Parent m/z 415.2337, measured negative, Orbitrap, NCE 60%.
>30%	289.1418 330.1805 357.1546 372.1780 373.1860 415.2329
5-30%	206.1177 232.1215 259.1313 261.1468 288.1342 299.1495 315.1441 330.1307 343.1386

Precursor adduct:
[M-H]-
So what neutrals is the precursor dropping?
C3H6 (propene) to 373.1860
Formula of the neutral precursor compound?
C22H32N4O4
Which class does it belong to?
Purines and purine derivatives
Does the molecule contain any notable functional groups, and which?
carboxylic acid; imidazole; pyrimidine
Q: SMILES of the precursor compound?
CCCn1c(=O)c2[nH]c(C34CCC(CCC(=O)O)(CC3)CC4)nc2n(CCC)c1=O
Substance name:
Tonapofylline
